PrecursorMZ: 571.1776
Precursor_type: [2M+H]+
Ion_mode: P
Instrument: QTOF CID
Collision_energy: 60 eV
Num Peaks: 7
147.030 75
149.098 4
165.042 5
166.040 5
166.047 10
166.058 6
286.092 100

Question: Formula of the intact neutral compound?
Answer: C11H10F3N5O
Question: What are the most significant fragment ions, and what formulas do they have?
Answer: 147.030 C6H3N4O+
Question: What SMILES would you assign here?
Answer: c1ccn2nc(C(=O)N3CCC(C(F)(F)F)C3)nc2n1
Question: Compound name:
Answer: 1-{[1,2,4]triazolo[1,5-a]pyrimidine-2-carbonyl}-3-(trifluoromethyl)pyrrolidine
